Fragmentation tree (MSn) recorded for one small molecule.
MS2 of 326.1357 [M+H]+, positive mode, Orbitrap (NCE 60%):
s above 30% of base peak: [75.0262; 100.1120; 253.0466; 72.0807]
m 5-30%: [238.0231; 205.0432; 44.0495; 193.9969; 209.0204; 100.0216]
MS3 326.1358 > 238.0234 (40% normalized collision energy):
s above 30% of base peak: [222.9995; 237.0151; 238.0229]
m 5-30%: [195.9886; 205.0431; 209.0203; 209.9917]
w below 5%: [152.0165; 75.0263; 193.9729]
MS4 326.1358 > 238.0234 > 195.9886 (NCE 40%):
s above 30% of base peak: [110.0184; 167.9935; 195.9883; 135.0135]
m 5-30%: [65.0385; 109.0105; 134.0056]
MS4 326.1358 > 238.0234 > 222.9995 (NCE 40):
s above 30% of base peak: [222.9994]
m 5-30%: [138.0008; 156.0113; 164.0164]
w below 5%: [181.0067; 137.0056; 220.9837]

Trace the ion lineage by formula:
C15H24N3OS2+ -(C5H14N)-> C10H10N2OS2+ -(C2H4N)-> C8H6NOS2+
C15H24N3OS2+ -(C5H14N)-> C10H10N2OS2+ -(CH3)-> C9H7N2OS2+
{"formula": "C15H23N3OS2", "smiles": "CCN(CC)CCOc1nc(SC)nc2sc(C)c(C)c12"}
